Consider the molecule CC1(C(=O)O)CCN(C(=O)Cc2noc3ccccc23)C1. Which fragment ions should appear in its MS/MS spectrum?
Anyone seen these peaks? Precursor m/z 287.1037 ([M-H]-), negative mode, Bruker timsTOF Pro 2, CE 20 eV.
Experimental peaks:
#m/z | RA | ion
128.0715 | 100 | C6H10NO2-
130.0303 | 8 | C8H4NO-
158.0237 | 12 | C9H4NO2-
174.0430 | 11 | C9H6N2O2-
175.0498 | 8 | C9H7N2O2-
287.1039 | 35 | C15H15N2O4-
CCS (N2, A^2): 167.0
